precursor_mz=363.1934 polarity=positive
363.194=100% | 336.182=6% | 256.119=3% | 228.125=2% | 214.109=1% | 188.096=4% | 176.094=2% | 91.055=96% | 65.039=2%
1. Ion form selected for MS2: [M+H]+
2. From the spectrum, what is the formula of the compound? C20H22N6O
3. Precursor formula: C20H23N6O+
4. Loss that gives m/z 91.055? C13H16N6O
5. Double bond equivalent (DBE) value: 13
6. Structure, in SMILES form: O=C1CC(CNc2ncnc3c2ncn3C2CC2)CN1Cc1ccccc1
7. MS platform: Bruker timsTOF Pro 2
8. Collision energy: 20/40/60 eV combined
9. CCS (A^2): 181.2
